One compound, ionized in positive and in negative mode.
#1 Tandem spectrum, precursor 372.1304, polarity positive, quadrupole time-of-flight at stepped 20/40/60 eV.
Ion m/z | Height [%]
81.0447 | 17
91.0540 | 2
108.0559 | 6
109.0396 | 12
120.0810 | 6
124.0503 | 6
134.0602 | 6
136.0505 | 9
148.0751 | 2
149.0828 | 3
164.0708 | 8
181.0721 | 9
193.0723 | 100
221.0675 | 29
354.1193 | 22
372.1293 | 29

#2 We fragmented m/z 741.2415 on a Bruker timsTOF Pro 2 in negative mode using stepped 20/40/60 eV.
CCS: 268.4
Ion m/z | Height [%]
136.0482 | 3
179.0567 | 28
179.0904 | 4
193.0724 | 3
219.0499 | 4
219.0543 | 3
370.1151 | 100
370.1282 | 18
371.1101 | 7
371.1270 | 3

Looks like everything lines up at 371.1231 from 372.1304 as [M+H]+; 371.1244 from 741.2415 as [2M-H]- neutral.
formula	C17H17N5O5
fragments	from the [2M-H]- precursor, 370.1151 C17H16N5O5-
smiles	Cc1cc(NC(=O)Cn2cnc3c2c(=O)n(C)c(=O)n3C)ccc1C(=O)O
name	4-[2-(1,3-dimethyl-2,6-dioxo-2,3,6,7-tetrahydro-1H-purin-7-yl)acetamido]-2-methylbenzoic acid
